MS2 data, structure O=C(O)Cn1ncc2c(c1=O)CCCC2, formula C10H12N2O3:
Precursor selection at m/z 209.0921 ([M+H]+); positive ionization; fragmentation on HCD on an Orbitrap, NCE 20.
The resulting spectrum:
151.087   2%
163.086   100%
181.097   11%
191.082   43%
209.092   37%
